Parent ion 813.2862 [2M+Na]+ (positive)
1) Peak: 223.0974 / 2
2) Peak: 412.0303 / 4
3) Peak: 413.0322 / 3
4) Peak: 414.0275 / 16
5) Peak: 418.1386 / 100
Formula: C21H21N3O5
Instrument: Bruker timsTOF Pro 2
Collision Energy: 40 eV
Ccs: 283.3
